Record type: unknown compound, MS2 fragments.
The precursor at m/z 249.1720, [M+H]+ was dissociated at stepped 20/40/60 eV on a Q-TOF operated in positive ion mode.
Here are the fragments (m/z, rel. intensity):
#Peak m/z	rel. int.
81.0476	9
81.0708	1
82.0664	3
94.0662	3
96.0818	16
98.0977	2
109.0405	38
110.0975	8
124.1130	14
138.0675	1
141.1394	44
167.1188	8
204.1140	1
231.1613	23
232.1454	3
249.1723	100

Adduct [M+H]+ -> M = 249.1720 - 1.0073 = 248.1647 Da
7 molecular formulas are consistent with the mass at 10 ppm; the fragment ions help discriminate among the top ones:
C10H21FN4O2 -0.5 ppm, 66%
C11H25N2O2P -2.6 ppm, 56%
C12H25ClN2O -3.3 ppm, 26%
C13H20N4O +4.1 ppm, 95%
C10H24N4OS -9.5 ppm, 55%
Looks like C13H20N4O is the answer: fragments fit, +4.1 ppm, RDBE 6.
Identify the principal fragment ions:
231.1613 C13H19N4+, loss of water (H2O)
141.1394 C8H17N2+, loss of C5H4N2O
124.1130 C8H14N+, loss of C5H7N3O
109.0405 C5H5N2O+, loss of C8H16N2
96.0818 C6H10N+, loss of C7H11N3O
Structure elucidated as Cc1nc(C(=O)N2CCC3CCN(C)CC32)c[nH]1; its formula is C13H20N4O.
